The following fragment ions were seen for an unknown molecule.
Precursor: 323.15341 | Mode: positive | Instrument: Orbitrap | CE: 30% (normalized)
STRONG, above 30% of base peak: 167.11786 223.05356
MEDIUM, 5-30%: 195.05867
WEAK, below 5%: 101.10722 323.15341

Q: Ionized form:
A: [M+H]+
Q: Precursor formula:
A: C15H23N4O2S+
Q: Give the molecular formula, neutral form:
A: C15H22N4O2S
Q: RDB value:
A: 7
Q: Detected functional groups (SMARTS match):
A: amide; tertiary amine; thioether; piperazine; pyrimidine
Q: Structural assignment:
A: C1CN(C)CCN1C(=O)CC1CSc2nc(C)c(C)c(=O)n21
